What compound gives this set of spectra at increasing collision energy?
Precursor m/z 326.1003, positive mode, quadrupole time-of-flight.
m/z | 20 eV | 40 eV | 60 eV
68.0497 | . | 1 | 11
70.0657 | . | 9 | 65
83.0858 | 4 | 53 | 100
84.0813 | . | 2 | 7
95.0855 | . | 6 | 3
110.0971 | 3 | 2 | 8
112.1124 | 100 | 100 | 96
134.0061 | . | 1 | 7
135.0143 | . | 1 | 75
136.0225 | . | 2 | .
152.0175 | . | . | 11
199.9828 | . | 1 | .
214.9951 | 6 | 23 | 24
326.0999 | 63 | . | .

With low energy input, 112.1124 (C7H14N+) is the prominent product ion; with high energy input, 83.0858 (C6H11+) is.
1. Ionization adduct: [M+H]+
2. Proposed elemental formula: C14H19N3O2S2
3. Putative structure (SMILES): CC1(C)CNCCC1NS(=O)(=O)c1cnc2ccsc2c1
